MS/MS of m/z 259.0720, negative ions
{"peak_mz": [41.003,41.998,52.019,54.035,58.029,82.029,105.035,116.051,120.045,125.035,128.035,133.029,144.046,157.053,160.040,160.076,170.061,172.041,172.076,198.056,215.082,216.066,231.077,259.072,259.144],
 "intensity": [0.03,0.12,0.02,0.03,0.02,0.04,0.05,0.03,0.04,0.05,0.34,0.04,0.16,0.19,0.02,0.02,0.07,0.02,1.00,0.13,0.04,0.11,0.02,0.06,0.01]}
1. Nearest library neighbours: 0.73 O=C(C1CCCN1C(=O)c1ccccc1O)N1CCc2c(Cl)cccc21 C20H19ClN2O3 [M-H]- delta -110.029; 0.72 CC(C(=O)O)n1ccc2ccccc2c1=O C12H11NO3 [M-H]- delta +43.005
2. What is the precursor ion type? [M-H]-
3. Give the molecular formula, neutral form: C13H12N2O4
4. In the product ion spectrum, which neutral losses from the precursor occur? CHNO (isocyanic acid) to 216.066
5. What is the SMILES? O=C1CCC(N2C(=O)c3ccccc3C2O)C(=O)N1
6. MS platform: Orbitrap ID-X, MSn scans merged into one pseudo-MS2
7. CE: stepped or merged NCE 20/30/40/60
